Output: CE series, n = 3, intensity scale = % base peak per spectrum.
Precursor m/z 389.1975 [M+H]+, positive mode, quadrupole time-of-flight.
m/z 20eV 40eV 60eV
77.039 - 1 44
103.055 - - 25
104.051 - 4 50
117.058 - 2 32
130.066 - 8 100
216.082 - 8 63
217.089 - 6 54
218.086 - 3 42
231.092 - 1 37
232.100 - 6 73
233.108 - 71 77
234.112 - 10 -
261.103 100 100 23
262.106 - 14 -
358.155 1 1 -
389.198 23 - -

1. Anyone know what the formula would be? C23H24N4O2
2. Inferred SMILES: Cc1ccccc1-c1nn(-c2ccccc2)cc1C(=O)NC1CCC(=O)N(C)C1
